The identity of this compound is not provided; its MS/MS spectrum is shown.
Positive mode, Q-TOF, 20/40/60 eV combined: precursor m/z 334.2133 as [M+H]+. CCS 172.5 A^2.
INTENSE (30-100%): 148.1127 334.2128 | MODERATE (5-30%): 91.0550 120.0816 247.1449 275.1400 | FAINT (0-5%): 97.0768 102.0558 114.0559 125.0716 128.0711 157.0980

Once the [M+H]+ adduct is accounted for, M = 334.2133 - 1.0073 = 333.2060 Da.
18 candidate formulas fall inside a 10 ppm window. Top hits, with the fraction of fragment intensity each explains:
C18H27N3O3 +2.3 ppm, 100%
C12H28N7O2P +5.4 ppm, 100%
C11H24FN9O2 +7.0 ppm, 100%
Candidate C18H27N3O3 preferred (+2.3 ppm, RDBE 7); candidates such as C12H28N7O2P achieve the same coverage only with more heteroatom kinds.
Proposed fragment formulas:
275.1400 C15H19N2O3+, loss of C3H9N
247.1449 C14H19N2O2+, loss of C4H9NO
148.1127 C10H14N+, loss of C8H14N2O3
128.0711 C6H10NO2+, loss of C12H18N2O
120.0816 C8H10N+, loss of C10H18N2O3
97.0768 C5H9N2+, loss of C13H19NO3
91.0550 C7H7+, loss of C11H21N3O3; benzyl/tropylium
Structural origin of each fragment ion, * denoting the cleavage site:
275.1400 *C(C(=O)N1CCCN(C(=O)OC)CC1)c1ccccc1
247.1449 *C(=O)N1CCCN(C(=O)C(*)c2ccccc2)CC1
148.1127 *C(c1ccccc1)N(C)CC
120.0816 *C(c1ccccc1)N(*)C
Solution: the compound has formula C18H27N3O3 and SMILES CCN(C)C(C(=O)N1CCCN(C(=O)OC)CC1)c1ccccc1.
